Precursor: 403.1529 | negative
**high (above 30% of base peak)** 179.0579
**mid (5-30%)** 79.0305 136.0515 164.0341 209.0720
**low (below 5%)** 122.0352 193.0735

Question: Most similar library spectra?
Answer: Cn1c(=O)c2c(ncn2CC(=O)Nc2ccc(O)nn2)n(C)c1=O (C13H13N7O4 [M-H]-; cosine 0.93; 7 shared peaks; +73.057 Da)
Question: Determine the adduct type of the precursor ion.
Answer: [M-H]-
Question: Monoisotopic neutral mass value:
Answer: 404.1597
Question: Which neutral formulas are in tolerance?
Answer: C21H20N6O3 (+1.2 ppm), C17H29Cl2F3N2O (-1.8 ppm), C15H33O8PS (-7.9 ppm), C10H26Cl2N10O3 (+8.7 ppm); 145 CHNOPSFCl formulas within 10 ppm
Question: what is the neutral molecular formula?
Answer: C21H20N6O3
Question: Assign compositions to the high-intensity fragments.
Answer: 209.0720 C13H9N2O-, 179.0579 C7H7N4O2-
Question: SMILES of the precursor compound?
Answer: Cn1c(=O)c2c(ncn2CC(=O)Nc2ccc(Nc3ccccc3)cc2)n(C)c1=O
Question: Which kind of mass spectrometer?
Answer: Bruker timsTOF Pro 2
Question: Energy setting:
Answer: 40 eV
Question: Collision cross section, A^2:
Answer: 209.8
